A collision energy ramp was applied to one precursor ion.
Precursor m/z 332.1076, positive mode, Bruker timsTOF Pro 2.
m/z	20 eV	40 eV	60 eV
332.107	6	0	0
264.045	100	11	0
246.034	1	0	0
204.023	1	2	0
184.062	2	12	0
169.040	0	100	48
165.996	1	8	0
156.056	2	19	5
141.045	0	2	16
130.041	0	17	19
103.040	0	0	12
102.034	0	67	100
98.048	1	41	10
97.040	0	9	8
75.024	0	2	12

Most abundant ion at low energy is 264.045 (C11H10N3O3S+); at high energy it is 102.034 (C7H4N+).
Adduct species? [M+H]+. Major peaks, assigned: 264.045 C11H10N3O3S+, 102.034 C7H4N+, 98.048 C4H6N2O+, 75.024 C6H3+. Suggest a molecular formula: C16H17N3O3S. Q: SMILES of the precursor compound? Cc1cc(N(CC2CCC2)S(=O)(=O)c2cccc(C#N)c2)no1.
